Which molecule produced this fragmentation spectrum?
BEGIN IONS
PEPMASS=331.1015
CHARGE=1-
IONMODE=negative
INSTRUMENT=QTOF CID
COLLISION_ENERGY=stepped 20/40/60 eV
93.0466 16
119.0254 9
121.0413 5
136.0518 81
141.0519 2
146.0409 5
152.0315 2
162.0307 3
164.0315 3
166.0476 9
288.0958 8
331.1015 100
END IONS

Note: [M-H]- assumed; M = 331.1015 + 1.0073 = 332.1088 Da.
Filtering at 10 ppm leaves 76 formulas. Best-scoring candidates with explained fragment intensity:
C11H20N6O2S2 -0.4 ppm, 100%
C16H14F2N4O2 +0.9 ppm, 100%
C13H15F3N4O3 -2.6 ppm, 100%
Equally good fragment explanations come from C16H14F2N4O2 and C11H20N6O2S2. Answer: C16H14F2N4O2, with +0.9 ppm error and RDBE 11.
Main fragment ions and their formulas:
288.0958 C15H12F2N3O-, loss of isocyanic acid (CHNO)
166.0476 C9H6F2N-, loss of C7H7N3O2
146.0409 C9H5FN-, loss of C7H8FN3O2
136.0518 C6H6N3O-, loss of C10H7F2NO
121.0413 C6H5N2O-, loss of C10H8F2N2O
119.0254 C6H3N2O-, loss of C10H10F2N2O
Matched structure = N-(6-carbamoylpyridin-3-yl)-5,7-difluoro-1,2,3,4-tetrahydroisoquinoline-2-carboxamide, C16H14F2N4O2, NC(=O)c1ccc(NC(=O)N2CCc3c(F)cc(F)cc3C2)cn1
